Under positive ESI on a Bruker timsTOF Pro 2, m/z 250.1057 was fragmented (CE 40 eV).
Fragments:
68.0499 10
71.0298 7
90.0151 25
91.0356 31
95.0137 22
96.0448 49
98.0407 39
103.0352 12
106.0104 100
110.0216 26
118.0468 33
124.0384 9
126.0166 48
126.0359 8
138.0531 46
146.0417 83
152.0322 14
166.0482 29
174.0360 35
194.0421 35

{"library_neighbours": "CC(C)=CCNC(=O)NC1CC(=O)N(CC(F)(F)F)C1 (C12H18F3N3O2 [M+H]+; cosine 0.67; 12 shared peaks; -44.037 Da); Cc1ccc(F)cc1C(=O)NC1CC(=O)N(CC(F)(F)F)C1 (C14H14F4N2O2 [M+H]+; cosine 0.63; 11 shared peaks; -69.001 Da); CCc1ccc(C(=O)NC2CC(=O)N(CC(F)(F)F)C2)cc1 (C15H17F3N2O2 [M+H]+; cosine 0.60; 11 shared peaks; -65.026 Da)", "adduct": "[M+H-H2O]+", "neutral_mass": "267.1082", "candidate_formulas": "C7H18N5O4P (-2.4 ppm), C11H16F3NO3 (+2.8 ppm), C17H17NS (+3.1 ppm); 14 CHNOPSFCl formulas within 10 ppm", "formula": "C11H16F3NO3", "groups": "carboxylic acid, amide, trifluoromethyl", "name": "2-[butyl(2,2,2-trifluoroethyl)carbamoyl]cyclopropane-1-carboxylic acid", "smiles": "CCCCN(CC(F)(F)F)C(=O)C1CC1C(=O)O"}
